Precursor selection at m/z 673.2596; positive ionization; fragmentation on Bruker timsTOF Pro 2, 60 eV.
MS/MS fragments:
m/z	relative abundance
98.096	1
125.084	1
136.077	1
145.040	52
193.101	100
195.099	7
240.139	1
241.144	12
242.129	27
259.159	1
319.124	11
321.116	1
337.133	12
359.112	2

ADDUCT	[2M+H]+
FORMULA	C15H20N4O3S
FRAGMENTS	337.133 C15H21N4O3S+, 242.129 C14H16N3O+, 145.040 C8H5N2O+
SMILES	CS(=O)(=O)NCC1CCCCN1C(=O)c1n[nH]c2ccccc12
